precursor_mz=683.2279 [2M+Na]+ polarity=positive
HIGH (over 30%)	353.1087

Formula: C15H17F3N2O3
Instrument: Bruker timsTOF Pro 2
Collision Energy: 20/40/60 eV combined
Ccs: 245.1
